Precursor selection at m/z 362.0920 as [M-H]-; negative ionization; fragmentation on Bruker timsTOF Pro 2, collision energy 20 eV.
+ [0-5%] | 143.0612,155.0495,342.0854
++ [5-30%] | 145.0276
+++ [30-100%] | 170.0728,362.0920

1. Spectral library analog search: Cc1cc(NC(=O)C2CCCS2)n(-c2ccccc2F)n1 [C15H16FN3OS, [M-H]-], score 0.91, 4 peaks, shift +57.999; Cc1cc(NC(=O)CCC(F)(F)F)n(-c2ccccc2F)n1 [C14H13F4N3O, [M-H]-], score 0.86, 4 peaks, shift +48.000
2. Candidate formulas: C11H21F3N3O3PS (-0.2 ppm), C18H13F4N3O (-0.5 ppm), C23H13N3O2 (-4.1 ppm), C17H19Cl2N5 (-6.8 ppm); 109 CHNOPSFCl formulas within 10 ppm
3. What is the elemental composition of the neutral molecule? C18H13F4N3O
4. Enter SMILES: Cc1cc(NC(=O)c2ccccc2C(F)(F)F)n(-c2ccccc2F)n1
5. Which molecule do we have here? N-[1-(2-fluorophenyl)-3-methyl-1H-pyrazol-5-yl]-2-(trifluoromethyl)benzamide
